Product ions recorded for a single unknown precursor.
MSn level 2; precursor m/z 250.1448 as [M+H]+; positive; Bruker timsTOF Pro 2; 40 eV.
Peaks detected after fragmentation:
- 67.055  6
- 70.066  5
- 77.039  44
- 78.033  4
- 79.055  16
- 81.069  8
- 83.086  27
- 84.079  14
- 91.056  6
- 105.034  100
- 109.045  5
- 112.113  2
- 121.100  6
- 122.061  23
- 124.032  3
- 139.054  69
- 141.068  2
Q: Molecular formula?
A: C14H19NO3
Q: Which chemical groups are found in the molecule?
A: carboxylic acid; amide; benzene ring
Q: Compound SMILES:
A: CC(C)(NC(=O)c1ccccc1)C(C)(C)C(=O)O
